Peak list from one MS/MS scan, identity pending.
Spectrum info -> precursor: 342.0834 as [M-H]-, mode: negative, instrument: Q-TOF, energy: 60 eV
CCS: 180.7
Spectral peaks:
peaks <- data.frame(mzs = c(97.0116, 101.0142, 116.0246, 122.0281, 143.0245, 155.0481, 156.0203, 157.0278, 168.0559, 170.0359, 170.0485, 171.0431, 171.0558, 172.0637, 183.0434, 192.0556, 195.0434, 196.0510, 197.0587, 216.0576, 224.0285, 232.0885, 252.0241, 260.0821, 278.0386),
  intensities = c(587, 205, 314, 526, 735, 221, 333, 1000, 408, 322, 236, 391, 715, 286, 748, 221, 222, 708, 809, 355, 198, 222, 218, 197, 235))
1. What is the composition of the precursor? C16H13FN5OS-
2. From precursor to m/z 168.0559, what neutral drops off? C6H7FN2OS
3. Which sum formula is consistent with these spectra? C16H14FN5OS
4. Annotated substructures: amide; benzene ring; thiophene; aryl fluoride
5. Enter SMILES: Fc1ccc(-n2nnnc2C2CC2)cc1NC(=O)c1ccc(C)s1
